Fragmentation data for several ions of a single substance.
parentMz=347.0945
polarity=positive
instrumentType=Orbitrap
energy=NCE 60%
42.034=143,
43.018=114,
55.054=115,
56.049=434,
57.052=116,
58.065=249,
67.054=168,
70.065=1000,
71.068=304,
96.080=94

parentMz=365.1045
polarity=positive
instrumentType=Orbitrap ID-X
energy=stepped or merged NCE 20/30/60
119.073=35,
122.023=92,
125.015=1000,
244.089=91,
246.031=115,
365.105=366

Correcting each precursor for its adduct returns 364.0978 from 347.0945 as [M+H-H2O]+, 364.0972 from 365.1045 as [M+H]+.
formula: C21H17ClN2O2
fragments: from the [M+H-H2O]+ precursor, 42.034 C2H4N+
smiles: O=C(c1ccc(=O)n(Cc2ccccc2Cl)c1)N1CCc2ccccc21
